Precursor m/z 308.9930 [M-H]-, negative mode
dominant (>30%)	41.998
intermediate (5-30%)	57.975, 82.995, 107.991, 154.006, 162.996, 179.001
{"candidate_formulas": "C13H11ClN2OS2 (+0.5 ppm), C14H6F3O3P (-1.3 ppm), C11H7F4O4P (-4.9 ppm); 45 CHNOPSFCl formulas within 5 ppm", "formula": "C13H11ClN2OS2", "precursor_ion": "C13H10ClN2OS2-", "fragments": "82.995 C4H3S-, 57.975 CNS-, 41.998 CNO-", "groups": "amide, benzene ring, thiophene, aryl chloride", "smiles": "O=C(NC(=S)NCc1cccs1)c1ccc(Cl)cc1", "instrument": "Orbitrap ID-X", "collision_energy": "60% (normalized)"}
